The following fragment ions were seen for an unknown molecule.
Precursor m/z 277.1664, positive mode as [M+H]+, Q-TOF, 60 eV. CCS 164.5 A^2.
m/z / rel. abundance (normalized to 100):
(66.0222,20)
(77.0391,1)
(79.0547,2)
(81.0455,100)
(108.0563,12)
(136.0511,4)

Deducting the [M+H]+ adduct from the precursor gives 277.1664 - 1.0073 = 276.1591 Da.
8 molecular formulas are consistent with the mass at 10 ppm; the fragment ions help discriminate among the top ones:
C14H20N4O2 +1.8 ppm, 100%
C11H21FN4O3 -2.3 ppm, 97%
C12H25N2O3P -4.2 ppm, 99%
C9H20F4N4O +6.5 ppm, 95%
Tie-break: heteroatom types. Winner C14H20N4O2 (+1.8 ppm, RDBE 7); runner-up C12H25N2O3P needs more element kinds.
What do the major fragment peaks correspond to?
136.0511 C6H6N3O+, loss of C8H15NO
108.0563 C5H6N3+, loss of C9H15NO2
81.0455 C4H5N2+, loss of C10H16N2O2
Fragment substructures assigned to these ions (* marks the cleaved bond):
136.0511 *C(=O)c1cnc(NC)cn1
108.0563 *c1cnc(NC)cn1
81.0455 *c1cnc(*)cn1
The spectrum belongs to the C14H20N4O2 compound CNc1cnc(C(=O)N2CCOC3(CCCC3)C2)cn1.
Alternative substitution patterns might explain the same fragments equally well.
